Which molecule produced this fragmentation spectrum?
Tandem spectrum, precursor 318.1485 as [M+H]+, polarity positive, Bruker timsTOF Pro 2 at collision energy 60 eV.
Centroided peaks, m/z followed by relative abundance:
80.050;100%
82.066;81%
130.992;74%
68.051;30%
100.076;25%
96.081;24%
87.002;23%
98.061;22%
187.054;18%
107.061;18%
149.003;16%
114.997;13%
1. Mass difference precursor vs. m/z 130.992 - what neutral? C10H21NO2
2. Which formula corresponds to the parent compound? C13H23N3O4S
3. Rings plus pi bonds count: 4
4. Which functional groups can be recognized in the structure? alcohol; methoxy; sulfonamide; pyrrolidine; imidazole
5. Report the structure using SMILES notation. O=S(=O)(c1cn(CC(C)C)cn1)N1CC(OC)CC1CO
